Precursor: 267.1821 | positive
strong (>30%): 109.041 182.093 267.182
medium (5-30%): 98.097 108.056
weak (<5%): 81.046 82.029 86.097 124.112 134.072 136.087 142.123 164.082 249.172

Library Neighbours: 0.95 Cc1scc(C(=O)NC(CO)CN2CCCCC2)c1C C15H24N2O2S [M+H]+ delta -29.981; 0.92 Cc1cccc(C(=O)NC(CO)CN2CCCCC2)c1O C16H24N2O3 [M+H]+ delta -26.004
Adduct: [M+H]+
Formula: C13H22N4O2
Rdbe: 5
Groups: amide, alcohol, tertiary amine, piperidine, pyrazole
Name: N-[1-hydroxy-3-(piperidin-1-yl)propan-2-yl]-1-methyl-1H-pyrazole-4-carboxamide
Smiles: Cn1cc(C(=O)NC(CO)CN2CCCCC2)cn1
Instrument: Bruker timsTOF Pro 2
Collision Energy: stepped 20/40/60 eV
Ccs: 163.7
